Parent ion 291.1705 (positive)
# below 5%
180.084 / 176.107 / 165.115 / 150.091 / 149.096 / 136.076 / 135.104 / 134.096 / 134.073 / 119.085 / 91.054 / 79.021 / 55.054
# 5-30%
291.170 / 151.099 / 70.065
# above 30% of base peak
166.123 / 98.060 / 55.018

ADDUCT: [M+H]+
CANDIDATE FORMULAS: C16H22N2O3 (+0.6 ppm), C14H24F2N2S (+1.4 ppm), C9H22N8OS (-1.7 ppm), C13H23FN2O4 (-3.3 ppm); 6 CHNOPSFCl formulas within 5 ppm
FORMULA: C16H22N2O3
SMILES: COc1cc(C)c(NC(=O)C2CCCC(=O)N2)c(C)c1C
INSTRUMENT: Orbitrap ID-X
COLLISION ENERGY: merged NCE 20/30/60
